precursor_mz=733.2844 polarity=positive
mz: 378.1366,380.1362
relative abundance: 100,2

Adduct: [2M+Na]+
Deduce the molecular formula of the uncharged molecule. C18H21N5OS
Structure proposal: c1cccc(-c2csc(CNC(=O)NC(C)c3cnn(C)c3C)n2)c1
Identify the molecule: 1-[1-(1,5-dimethyl-1H-pyrazol-4-yl)ethyl]-3-[(4-phenyl-1,3-thiazol-2-yl)methyl]urea
Instrument: Bruker timsTOF Pro 2
CE: 40 eV
CCS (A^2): 256.1
